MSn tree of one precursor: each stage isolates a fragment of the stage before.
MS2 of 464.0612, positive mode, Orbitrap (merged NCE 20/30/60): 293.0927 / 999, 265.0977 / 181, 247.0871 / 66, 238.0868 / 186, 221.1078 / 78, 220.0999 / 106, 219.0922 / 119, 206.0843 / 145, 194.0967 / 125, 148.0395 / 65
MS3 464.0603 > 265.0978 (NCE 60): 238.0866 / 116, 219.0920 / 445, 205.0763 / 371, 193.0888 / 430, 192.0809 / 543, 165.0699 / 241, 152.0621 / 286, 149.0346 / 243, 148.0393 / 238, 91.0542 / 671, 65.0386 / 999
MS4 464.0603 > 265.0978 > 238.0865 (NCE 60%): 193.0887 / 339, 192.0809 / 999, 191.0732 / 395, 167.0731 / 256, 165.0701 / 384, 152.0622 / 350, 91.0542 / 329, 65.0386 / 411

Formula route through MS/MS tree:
C23H19BrN3O3+ -(C7H6BrNO)-> C16H13N2O2+ -(CHN)-> C15H12NO2+
1. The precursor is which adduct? [M+H]+
2. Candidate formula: C23H18BrN3O3
3. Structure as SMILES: Cc1cc(C=C(C#N)C(=O)Nc2cccc(Br)c2)c(C)n1-c1ccc(C(=O)O)cc1
